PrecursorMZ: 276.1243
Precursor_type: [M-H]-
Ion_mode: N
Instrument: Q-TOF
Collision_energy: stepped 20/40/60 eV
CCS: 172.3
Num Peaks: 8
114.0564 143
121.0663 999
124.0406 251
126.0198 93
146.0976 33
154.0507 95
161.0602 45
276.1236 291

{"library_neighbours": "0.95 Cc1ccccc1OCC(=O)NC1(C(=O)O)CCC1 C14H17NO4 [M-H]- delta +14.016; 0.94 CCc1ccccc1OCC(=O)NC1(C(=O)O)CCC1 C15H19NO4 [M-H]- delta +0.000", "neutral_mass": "277.1314", "formula": "C15H19NO4", "fragments": "154.0507 C7H8NO3-; 126.0198 C5H4NO3-; 124.0406 C6H6NO2-; 121.0663 C8H9O-; 114.0564 C5H8NO2-", "smiles": "Cc1ccc(OCC(=O)NC2(C(=O)O)CCC2)c(C)c1"}
